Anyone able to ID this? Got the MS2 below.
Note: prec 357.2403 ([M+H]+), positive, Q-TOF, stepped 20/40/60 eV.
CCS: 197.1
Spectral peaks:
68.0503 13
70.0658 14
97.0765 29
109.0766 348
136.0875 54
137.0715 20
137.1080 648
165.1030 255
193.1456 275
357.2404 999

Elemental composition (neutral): C19H28N6O. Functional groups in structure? amide, tertiary amine, aniline nitrogen, pyridine, piperazine, pyrazole. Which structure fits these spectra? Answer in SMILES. CCn1nc(C)c(CC(=O)Nc2ccc(N3CCN(C)CC3)cn2)c1C.
